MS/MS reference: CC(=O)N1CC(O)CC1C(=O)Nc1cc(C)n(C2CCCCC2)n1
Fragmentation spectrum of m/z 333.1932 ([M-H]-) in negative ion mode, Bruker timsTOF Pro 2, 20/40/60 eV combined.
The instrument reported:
84.0458/3,95.0494/33,96.0576/8,122.0364/7,178.1354/17,209.1036/6,273.1720/8,291.1834/91,333.1941/100
Collision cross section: 193.4
